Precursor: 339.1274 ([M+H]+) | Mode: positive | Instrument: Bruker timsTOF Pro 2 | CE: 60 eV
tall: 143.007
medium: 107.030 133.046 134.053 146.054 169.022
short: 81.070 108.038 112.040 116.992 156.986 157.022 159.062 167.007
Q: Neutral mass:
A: 338.1197
Q: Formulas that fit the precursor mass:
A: C14H23FO6S (+0.5 ppm), C17H20ClFN2O2 (+1.2 ppm), C12H21Cl2FN6 (+3.7 ppm); 68 CHNOPSFCl formulas within 10 ppm
Q: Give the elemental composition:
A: C17H20ClFN2O2
Q: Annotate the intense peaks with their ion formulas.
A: 169.022 C9H7ClF+; 146.054 C10H7F+; 143.007 C7H5ClF+; 134.053 C9H7F+; 133.046 C9H6F+; 107.030 C7H4F+
Q: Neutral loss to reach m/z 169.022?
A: C8H14N2O2
Q: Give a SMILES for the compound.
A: c1ccc(Cl)c(F)c1C1(CNC(=O)C2(C(N)=O)CC2)CCCC1
